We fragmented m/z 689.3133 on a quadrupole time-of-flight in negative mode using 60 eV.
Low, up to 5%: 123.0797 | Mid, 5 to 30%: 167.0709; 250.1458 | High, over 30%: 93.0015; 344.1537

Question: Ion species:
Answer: [2M-H]-
Question: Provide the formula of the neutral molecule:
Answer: C16H27NO5S
Question: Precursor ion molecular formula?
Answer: C32H53N2O10S2-
Question: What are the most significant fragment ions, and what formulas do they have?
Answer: 344.1537 C16H26NO5S-; 250.1458 C14H20NO3-; 167.0709 C9H11O3-; 123.0797 C8H11O-; 93.0015 C2H5O2S-
Question: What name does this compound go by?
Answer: 2-(1-{2-[4-(ethanesulfonyl)piperidin-1-yl]-2-oxoethyl}cyclopentyl)acetic acid
Question: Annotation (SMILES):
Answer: CCS(=O)(=O)C1CCN(C(=O)CC2(CC(=O)O)CCCC2)CC1
